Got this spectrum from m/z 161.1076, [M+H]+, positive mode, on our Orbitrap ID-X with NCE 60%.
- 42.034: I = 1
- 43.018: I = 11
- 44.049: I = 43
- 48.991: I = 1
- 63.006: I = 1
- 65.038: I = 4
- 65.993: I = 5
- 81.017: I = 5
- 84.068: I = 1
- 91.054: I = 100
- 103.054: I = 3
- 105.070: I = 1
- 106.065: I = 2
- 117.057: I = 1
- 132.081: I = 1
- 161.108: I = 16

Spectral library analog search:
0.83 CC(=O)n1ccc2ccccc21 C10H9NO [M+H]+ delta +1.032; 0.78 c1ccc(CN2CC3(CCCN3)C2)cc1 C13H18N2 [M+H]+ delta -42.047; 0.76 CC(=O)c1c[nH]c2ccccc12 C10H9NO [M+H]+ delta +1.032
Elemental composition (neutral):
C10H12N2
Unsaturation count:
6
Top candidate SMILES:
c1ccc(CC2=NCCN2)cc1
Name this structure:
2-(phenylmethyl)-4,5-dihydro-1H-imidazol-3-ium
